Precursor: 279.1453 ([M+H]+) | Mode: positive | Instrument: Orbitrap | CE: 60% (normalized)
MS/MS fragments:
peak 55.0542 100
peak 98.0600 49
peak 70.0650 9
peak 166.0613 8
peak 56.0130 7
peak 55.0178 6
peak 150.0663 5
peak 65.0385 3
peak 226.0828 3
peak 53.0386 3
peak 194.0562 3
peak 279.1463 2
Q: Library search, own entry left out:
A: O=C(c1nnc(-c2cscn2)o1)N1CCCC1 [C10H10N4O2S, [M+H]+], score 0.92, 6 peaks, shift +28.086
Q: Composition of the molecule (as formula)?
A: C13H18N4O3
Q: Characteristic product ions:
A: 70.0650 = pyrrolinium (proline/pyrrolidine immonium)
Q: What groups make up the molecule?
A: ester; amide; methoxy; pyrrolidine
Q: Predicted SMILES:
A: COC(=O)C1CCc2nnc(C(=O)N3CCCC3)n2C1
